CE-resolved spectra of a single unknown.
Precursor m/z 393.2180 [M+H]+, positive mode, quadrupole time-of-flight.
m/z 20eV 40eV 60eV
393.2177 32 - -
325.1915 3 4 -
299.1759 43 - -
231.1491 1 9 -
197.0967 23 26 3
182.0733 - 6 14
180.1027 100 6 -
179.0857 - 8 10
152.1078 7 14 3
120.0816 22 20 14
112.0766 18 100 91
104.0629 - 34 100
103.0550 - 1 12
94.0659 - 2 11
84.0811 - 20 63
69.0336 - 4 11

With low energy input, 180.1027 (C10H14NO2+) is the prominent product ion; with high energy input, 104.0629 (C8H8+) is.
Peak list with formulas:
299.1759 C18H23N2O2+; 197.0967 C14H13O+; 182.0733 C13H10O+; 180.1027 C10H14NO2+; 179.0857 C14H11+; 152.1078 C9H14NO+; 120.0816 C8H10N+; 112.0766 C6H10NO+
Suggest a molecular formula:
C24H28N2O3
Connectivity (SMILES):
O=C(NCc1ccc(COc2ccccc2)cc1)C1CCN(C(=O)C2CC2)CC1
Which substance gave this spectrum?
1-cyclopropanecarbonyl-N-{[4-(phenoxymethyl)phenyl]methyl}piperidine-4-carboxamide
